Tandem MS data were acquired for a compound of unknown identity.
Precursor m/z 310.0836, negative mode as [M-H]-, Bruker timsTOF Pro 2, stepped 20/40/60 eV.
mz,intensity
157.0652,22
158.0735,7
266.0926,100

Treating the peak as [M-H]- leaves a neutral of 310.0836 + 1.0073 = 311.0909 Da.
50 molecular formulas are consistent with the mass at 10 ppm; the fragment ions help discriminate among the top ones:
C16H13N3O4 +0.9 ppm, 100%
C9H13N9O2S -1.3 ppm, 100%
C13H14FN3O5 -2.8 ppm, 100%
C11H14ClN7O2 +3.6 ppm, 100%
Result: C16H13N3O4 (+0.9 ppm, RDBE 12). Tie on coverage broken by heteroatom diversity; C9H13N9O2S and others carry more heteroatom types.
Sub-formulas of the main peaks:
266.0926 C15H12N3O2-, loss of carbon dioxide (CO2)
158.0735 C9H8N3-, loss of C7H4O4
Substructures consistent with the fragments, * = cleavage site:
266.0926 *c1ccn(-c2ccc(NC(=O)c3ccoc3C)cc2)n1
158.0735 *Nc1ccc(-n2ccc(*)n2)cc1
Hit: 1-[4-(2-methylfuran-3-amido)phenyl]-1H-pyrazole-3-carboxylic acid, C16H13N3O4, Cc1occc1C(=O)Nc1ccc(-n2ccc(C(=O)O)n2)cc1
